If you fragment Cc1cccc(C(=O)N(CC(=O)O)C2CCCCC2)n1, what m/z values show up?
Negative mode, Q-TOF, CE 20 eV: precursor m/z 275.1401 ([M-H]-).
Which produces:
strong (>30%): 275.1412 [C15H19N2O3-] 203.1553 [C13H19N2-] 201.1399 [C13H17N2-] 92.0511 [C6H6N-]
weak (<5%): 148.0637 [C8H8N2O-] 121.0770 [C7H9N2-]
Collision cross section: 174.1
